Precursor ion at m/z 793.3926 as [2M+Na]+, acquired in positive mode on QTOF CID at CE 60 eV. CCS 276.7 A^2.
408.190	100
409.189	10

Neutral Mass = 385.2002
Formula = C21H27N3O4
Fragments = 408.190 C21H27N3NaO4+
Rdbe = 10
